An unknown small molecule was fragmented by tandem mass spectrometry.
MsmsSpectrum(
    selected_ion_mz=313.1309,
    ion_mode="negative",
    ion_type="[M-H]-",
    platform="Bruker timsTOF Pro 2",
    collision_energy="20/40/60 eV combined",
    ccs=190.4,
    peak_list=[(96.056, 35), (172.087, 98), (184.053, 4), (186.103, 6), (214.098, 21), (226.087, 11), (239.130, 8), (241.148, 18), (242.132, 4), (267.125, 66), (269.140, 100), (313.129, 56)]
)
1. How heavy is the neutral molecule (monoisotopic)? 314.1379
2. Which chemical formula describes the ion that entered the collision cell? C16H17N4O3-
3. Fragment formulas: 269.140 C15H17N4O-; 267.125 C15H15N4O-; 172.087 C10H10N3-
4. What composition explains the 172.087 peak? C10H10N3-
5. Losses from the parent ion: CO2 (carbon dioxide) to 269.140; CH2O2 (formic acid (or H2O + CO)) to 267.125
6. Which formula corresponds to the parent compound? C16H18N4O3
7. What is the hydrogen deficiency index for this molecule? 10
8. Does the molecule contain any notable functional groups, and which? carboxylic acid, amide, benzene ring
9. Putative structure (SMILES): Cc1nc(C)n(-c2ccc(C(=O)N(CC(=O)O)C3CC3)cc2)n1
